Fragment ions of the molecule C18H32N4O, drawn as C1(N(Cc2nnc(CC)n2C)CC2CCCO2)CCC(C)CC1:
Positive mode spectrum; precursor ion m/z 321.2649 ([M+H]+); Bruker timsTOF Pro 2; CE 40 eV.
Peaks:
abundant at m/z 210.186 114.092.
less abundant at m/z 70.065 97.102.
low abundance at m/z 85.065 83.049 154.123 96.081.
